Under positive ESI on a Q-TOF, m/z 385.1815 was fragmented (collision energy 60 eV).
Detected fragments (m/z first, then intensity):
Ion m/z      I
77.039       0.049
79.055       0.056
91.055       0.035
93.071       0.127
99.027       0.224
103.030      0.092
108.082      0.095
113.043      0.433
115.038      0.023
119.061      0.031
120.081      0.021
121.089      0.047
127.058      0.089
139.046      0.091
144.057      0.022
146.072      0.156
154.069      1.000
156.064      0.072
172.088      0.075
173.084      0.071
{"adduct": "[M+H]+", "formula": "C19H24N6OS", "smiles": "CC(C)(C)c1csc(CNC(=O)N2CCN(c3ccc(C#N)cn3)CC2)n1"}
